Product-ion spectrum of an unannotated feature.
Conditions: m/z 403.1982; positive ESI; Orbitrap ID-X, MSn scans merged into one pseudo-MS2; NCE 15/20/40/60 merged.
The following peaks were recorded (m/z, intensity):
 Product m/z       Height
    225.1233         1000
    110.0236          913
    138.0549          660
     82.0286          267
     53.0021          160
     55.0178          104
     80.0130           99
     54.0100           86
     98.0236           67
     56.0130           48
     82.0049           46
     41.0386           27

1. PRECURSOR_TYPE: [M+H]+
2. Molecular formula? C20H26N4O5
3. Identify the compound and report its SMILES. Cc1cc(N2CC34C=CC(O3)C(C(=O)NCCCN3CCOCC3)C4C2=O)no1
